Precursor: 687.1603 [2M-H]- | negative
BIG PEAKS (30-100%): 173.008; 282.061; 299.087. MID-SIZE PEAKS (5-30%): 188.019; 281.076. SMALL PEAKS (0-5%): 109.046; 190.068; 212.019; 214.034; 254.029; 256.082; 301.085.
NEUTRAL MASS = 344.0842
FORMULA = C14H17FN2O5S
PRECURSOR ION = C28H33F2N4O10S2-
SMILES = Cc1cc(S(=O)(=O)NCC2(CC(N)=O)CC2)cc(C(=O)O)c1F
NAME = 5-({[1-(carbamoylmethyl)cyclopropyl]methyl}sulfamoyl)-2-fluoro-3-methylbenzoic acid
INSTRUMENT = Bruker timsTOF Pro 2
COLLISION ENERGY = 60 eV
CCS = 237.6
